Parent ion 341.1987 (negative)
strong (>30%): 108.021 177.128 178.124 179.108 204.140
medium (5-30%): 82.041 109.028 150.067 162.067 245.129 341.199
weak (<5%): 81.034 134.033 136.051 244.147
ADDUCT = [M-H]-
FORMULA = C19H26N4O2
RDBE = 9
SMILES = O=C(Nc1cn[nH]c1)C1CCCN1C(=O)C12CC3CC(CC(C3)C1)C2
INSTRUMENT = Bruker timsTOF Pro 2
COLLISION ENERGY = 60 eV
CCS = 184.5
